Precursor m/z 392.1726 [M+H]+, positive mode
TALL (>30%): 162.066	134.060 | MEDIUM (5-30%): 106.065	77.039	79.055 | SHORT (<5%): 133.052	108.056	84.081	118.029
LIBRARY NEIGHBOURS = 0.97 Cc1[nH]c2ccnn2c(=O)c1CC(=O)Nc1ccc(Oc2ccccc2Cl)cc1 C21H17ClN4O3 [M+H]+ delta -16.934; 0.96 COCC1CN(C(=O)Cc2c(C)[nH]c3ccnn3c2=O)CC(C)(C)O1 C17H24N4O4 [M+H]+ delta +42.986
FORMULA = C21H21N5O3
PRECURSOR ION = C21H22N5O3+
FRAGMENTS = 162.066 C8H8N3O+; 134.060 C8H8NO+; 108.056 C5H6N3+; 106.065 C7H8N+; 79.055 C6H7+; 77.039 C6H5+
SMILES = Cc1[nH]c2ccnn2c(=O)c1CC(=O)N1CCC(Oc2cccc(C#N)c2)CC1
INSTRUMENT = Bruker timsTOF Pro 2
COLLISION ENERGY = 60 eV
CCS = 188.2
